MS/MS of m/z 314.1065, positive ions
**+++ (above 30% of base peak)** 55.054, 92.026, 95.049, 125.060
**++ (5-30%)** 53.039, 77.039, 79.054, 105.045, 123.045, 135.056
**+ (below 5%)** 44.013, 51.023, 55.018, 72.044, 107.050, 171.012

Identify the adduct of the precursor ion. [M+H]+. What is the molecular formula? C14H19NO5S. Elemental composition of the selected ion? C14H20NO5S+. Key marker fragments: 77.039 = phenyl. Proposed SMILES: COc1ccc(S(=O)(=O)NC(=O)C(C)OCC2CC2)cc1. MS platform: Orbitrap ID-X. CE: NCE 60%.
